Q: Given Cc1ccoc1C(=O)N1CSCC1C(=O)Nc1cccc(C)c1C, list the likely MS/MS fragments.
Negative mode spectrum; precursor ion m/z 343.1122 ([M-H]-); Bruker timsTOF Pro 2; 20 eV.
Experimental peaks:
strong (>30%): 206.0639 343.1125
medium (5-30%): 150.0555 297.1247
weak (<5%): 228.1022
CCS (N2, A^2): 190.8
